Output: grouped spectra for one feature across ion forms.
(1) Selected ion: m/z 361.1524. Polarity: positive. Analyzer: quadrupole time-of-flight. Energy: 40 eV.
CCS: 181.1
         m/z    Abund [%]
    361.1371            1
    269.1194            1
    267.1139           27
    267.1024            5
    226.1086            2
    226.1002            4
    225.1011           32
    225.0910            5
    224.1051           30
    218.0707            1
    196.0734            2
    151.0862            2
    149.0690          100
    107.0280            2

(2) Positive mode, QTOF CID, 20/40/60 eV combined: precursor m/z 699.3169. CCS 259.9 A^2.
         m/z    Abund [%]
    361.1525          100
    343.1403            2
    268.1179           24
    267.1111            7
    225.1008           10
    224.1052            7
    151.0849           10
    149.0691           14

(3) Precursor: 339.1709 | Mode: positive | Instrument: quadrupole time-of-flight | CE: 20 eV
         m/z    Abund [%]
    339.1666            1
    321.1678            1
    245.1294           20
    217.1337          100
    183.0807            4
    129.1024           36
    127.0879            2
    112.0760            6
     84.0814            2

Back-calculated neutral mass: 338.1632 from 361.1524 as [M+Na]+; 338.1638 from 699.3169 as [2M+Na]+; 338.1636 from 339.1709 as [M+H]+.
Question: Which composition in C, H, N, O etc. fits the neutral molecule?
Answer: C20H22N2O3
Question: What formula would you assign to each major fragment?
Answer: from the [2M+Na]+ precursor, 361.1525 C20H22N2NaO3+; 267.1111 C14H16N2NaO2+; 225.1008 C12H14N2NaO+; 151.0849 C6H12N2NaO+; 149.0691 C6H10N2NaO+
Question: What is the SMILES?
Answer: NC(=O)C1CCCN(C(=O)C(Oc2ccccc2)c2ccccc2)C1
